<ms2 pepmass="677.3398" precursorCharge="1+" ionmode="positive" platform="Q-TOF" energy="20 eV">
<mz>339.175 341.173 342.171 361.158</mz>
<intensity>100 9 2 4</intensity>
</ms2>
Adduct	[2M+H]+
Neutral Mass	338.1664
Formula	C17H26N2O3S
Precursor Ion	C34H53N4O6S2+
